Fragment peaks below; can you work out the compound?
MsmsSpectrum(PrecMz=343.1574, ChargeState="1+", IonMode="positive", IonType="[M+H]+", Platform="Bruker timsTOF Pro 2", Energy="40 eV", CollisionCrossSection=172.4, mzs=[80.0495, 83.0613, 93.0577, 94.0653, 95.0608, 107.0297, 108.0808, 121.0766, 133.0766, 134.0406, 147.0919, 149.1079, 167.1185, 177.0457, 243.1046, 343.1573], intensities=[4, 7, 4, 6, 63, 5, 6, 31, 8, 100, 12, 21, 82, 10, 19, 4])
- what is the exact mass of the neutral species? 342.1492
- Which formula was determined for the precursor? C18H20FN4O2+
- Which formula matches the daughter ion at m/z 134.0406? C8H5FN+
- Write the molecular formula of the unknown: C18H19FN4O2
- Determine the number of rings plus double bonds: 11
- SMILES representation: Cn1cc(C2OCCCC2C(=O)NCc2ccc(C#N)c(F)c2)cn1
- Name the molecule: (2R,3R)-N-[(4-cyano-3-fluorophenyl)methyl]-2-(1-methyl-1H-pyrazol-4-yl)oxane-3-carboxamide
